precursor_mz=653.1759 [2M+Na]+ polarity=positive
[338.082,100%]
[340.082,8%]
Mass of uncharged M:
315.0929
Chemical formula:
C17H17NO3S
Instrument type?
Bruker timsTOF Pro 2
Energy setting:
40 eV
Collision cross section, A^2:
244.1
